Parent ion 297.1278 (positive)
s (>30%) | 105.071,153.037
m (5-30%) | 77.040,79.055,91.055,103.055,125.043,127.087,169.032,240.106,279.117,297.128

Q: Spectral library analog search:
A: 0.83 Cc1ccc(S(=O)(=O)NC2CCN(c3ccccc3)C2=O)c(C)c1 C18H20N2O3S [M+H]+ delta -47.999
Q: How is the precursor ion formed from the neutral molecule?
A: [M+H]+
Q: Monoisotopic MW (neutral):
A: 296.1195
Q: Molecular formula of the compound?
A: C14H20N2O3S
Q: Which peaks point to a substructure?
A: 77.040 = phenyl
Q: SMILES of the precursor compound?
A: c1(S(=O)(=O)NC2C(=O)NCC2(C)C)cc(C)ccc1C
Q: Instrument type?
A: Bruker timsTOF Pro 2
Q: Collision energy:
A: 20/40/60 eV combined
Q: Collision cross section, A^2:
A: 166.2
